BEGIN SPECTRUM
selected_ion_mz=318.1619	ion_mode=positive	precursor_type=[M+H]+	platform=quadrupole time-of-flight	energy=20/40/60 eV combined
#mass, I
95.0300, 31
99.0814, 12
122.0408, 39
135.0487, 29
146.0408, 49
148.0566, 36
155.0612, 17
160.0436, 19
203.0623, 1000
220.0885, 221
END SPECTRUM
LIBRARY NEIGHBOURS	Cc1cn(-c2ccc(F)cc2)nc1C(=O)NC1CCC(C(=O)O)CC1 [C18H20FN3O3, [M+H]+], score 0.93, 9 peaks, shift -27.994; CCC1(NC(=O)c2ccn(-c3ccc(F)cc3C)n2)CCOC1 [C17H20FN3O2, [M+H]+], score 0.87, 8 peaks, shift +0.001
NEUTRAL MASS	317.1540
CANDIDATE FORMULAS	C11H26Cl2FN5 (-1.0 ppm), C17H20FN3O2 (+2.1 ppm), C14H24ClF4N (+4.0 ppm); 29 CHNOPSFCl formulas within 10 ppm
FORMULA	C17H20FN3O2
FRAGMENTS	220.0885 C11H11FN3O+, 203.0623 C11H8FN2O+, 146.0408 C9H5FN+, 95.0300 C6H4F+
RDBE	9
GROUPS	amide, benzene ring, pyrazole, aryl fluoride
SMILES	Cc1cn(-c2ccc(F)cc2)nc1C(=O)NC1(C)CCOCC1
